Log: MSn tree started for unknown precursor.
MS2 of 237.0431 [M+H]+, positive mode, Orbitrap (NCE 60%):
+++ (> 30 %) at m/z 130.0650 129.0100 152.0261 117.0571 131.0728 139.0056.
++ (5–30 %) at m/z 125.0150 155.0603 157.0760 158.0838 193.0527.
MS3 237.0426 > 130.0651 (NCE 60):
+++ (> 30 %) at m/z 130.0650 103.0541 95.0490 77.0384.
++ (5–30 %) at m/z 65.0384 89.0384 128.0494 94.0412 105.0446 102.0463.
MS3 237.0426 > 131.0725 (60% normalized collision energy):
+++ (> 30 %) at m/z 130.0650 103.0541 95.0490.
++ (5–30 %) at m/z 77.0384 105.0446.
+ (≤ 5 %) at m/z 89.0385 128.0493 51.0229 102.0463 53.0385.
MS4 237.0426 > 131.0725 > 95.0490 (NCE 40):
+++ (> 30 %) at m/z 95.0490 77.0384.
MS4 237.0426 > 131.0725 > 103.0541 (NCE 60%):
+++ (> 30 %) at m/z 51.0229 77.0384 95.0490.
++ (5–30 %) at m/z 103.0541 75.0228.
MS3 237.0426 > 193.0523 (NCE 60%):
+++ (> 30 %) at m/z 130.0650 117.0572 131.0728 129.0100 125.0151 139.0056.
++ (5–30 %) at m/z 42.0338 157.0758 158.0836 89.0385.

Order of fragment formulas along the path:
C11H10ClN2O2+ -(CO2)-> C10H10ClN2+
What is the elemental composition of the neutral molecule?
C11H9ClN2O2
Give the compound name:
1-(3-chlorophenyl)-5-methyl-1H-pyrazole-4-carboxylic acid
Give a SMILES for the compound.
n1(-c2cccc(Cl)c2)ncc(C(=O)O)c1C
